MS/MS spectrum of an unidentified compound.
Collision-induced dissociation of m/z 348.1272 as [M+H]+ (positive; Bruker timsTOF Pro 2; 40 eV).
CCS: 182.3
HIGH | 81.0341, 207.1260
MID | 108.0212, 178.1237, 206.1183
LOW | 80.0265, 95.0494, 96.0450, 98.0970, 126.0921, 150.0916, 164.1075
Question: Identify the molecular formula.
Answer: C18H21NO4S
Question: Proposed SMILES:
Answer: O=C(c1ccc(CS(=O)(=O)c2ccccc2)o1)N1CCCCCC1
